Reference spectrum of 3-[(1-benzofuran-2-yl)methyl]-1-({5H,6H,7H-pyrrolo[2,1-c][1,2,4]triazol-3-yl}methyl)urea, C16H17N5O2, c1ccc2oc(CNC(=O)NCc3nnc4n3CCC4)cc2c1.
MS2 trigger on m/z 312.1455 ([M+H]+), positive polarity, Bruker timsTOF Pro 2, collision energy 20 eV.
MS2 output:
[
110.0719 ... 2
122.0719 ... 13
131.0500 ... 24
139.0987 ... 100
165.0779 ... 42
312.1456 ... 74
]
CCS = 172.0
